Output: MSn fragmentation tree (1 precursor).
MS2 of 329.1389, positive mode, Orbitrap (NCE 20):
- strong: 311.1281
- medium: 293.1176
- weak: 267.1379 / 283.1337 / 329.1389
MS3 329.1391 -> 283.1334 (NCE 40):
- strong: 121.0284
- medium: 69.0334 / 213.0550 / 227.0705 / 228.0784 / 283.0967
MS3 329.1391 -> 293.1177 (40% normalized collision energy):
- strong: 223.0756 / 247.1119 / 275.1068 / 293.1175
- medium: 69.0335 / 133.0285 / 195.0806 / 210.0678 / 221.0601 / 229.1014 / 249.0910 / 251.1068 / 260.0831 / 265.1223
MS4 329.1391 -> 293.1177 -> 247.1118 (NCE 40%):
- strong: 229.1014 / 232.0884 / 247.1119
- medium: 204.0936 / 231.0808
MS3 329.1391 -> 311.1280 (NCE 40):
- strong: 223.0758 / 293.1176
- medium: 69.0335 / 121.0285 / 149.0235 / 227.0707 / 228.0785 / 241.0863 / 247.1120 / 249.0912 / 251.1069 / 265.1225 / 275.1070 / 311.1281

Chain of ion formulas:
C19H21O5+ -(CH2O2)-> C18H19O3+
C19H21O5+ -(H4O2)-> C19H17O3+ -(CH2O2)-> C18H15O+
C19H21O5+ -(H2O)-> C19H19O4+
Adduct: [M+H]+
Formula: C19H20O5
Name: Panglimycin C
Smiles: CC1CC(=O)C2=C(CCC3(O)C2C(=O)c2cccc(O)c2C3O)C1
